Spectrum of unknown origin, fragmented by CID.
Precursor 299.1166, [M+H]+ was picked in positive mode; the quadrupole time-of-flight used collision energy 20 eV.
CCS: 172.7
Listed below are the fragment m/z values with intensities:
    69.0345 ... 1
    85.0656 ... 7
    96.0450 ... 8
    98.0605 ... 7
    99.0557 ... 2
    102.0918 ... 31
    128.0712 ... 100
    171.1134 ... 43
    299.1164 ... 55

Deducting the [M+H]+ adduct from the precursor gives 299.1166 - 1.0073 = 298.1093 Da.
How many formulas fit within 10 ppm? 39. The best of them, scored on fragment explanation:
C9H16F2N4O5 +1.5 ppm, 100%
C12H18N4O3S -2.1 ppm, 100%
C14H19ClN2O3 +3.0 ppm, 100%
C15H14N4O3 +9.2 ppm, 100%
Tie-break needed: C14H19ClN2O3 = C15H14N4O3 on fragment coverage. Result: C14H19ClN2O3 (+3.0 ppm, RDBE 6).
Can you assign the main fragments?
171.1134 C8H15N2O2+, loss of C6H5ClO
128.0712 C6H10NO2+, loss of C8H10ClNO
102.0918 C5H12NO+, loss of C9H8ClNO2
98.0605 C5H8NO+, loss of C9H12ClNO2
96.0450 C5H6NO+, loss of C9H14ClNO2
85.0656 C5H9O+, loss of C9H11ClN2O2
Which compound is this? N-[2-(3-chlorophenoxy)ethyl]-3-(methoxymethyl)azetidine-1-carboxamide, C14H19ClN2O3, SMILES COCC1CN(C(=O)NCCOc2cccc(Cl)c2)C1.
